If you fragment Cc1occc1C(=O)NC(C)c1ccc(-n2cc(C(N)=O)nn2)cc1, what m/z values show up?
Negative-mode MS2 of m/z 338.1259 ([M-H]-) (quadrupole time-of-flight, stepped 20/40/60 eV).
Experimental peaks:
#M/Z | int | assignment
116.050 | 13 | C8H6N-
124.040 | 16 | C6H6NO2-
142.066 | 16 | 
143.062 | 9 | 
159.056 | 7 | 
185.072 | 17 | C11H9N2O-
251.083 | 6 | 
338.125 | 100 | C17H16N5O3-
CCS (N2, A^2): 190.5
